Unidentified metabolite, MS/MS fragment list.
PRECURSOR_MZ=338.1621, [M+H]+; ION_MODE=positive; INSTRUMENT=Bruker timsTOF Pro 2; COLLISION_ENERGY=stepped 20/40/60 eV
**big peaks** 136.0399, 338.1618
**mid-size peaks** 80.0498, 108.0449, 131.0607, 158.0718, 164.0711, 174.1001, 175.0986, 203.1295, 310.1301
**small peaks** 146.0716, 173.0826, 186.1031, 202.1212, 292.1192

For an [M+H]+ ion, the uncharged species has mass 338.1621 - 1.0073 = 337.1548 Da.
36 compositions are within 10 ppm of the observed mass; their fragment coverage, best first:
C15H20FN5O3 -0.6 ppm, 100%
C16H24N3O3P -2.1 ppm, 100%
C18H19N5O2 +2.8 ppm, 100%
Tie-break: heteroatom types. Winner C18H19N5O2 (+2.8 ppm, RDBE 12); runner-up C15H20FN5O3 needs more element kinds.
Key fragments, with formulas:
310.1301 C16H16N5O2+, loss of ethylene (C2H4)
175.0986 C9H11N4+, loss of C9H9NO2
164.0711 C9H10NO2+, loss of C9H10N4
158.0718 C9H8N3+, loss of C9H12N2O2
136.0399 C7H6NO2+, loss of C11H14N4
108.0449 C6H6NO+, loss of C12H14N4O
80.0498 C5H6N+, loss of C13H14N4O2
Cleavage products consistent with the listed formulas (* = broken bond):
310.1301 *Oc1nc(C)ccc1C(=O)NCc1ccnc(-n2cccn2)c1
175.0986 *NCc1ccnc(-n2cccn2)c1
164.0711 *C(=O)c1ccc(C)nc1OCC
158.0718 *Cc1ccnc(-n2cccn2)c1
Structure: c1(C(=O)NCc2ccnc(-n3cccn3)c2)ccc(C)nc1OCC (C18H19N5O2).
Remember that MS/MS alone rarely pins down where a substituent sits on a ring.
